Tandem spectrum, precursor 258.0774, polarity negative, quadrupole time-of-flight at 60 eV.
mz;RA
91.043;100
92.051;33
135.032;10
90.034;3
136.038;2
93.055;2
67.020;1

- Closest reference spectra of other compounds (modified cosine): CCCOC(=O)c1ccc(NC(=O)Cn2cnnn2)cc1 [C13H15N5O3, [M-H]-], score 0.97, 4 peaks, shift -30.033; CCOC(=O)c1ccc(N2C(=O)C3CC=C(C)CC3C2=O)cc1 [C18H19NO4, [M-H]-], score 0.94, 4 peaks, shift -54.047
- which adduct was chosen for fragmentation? [M-H]-
- Which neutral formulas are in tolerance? C14H13NO4 (+0.8 ppm), C12H15F2NOS (+1.7 ppm), C15H14FNS (+6.1 ppm), C7H10FN7O3 (+6.8 ppm); 23 CHNOPSFCl formulas within 10 ppm
- Which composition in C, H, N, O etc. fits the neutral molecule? C14H13NO4
- Give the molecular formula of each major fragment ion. 135.032 C7H5NO2-, 92.051 C6H6N-, 91.043 C6H5N-
- Seeing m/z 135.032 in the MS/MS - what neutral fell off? C7H7O2
- What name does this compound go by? ethyl 4-(furan-3-amido)benzoate
- Annotation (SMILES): CCOC(=O)c1ccc(NC(=O)c2ccoc2)cc1
